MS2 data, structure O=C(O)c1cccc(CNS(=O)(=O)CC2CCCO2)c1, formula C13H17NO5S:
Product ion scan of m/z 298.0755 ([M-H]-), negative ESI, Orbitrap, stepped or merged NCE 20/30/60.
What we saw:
298.0749 (100)
164.0380 (97)
150.0554 (51)
79.9806 (43)
63.9619 (30)
78.9728 (24)
170.0275 (22)
78.9854 (20)
151.0428 (9)
254.0850 (8)
64.9697 (8)
149.0272 (7)
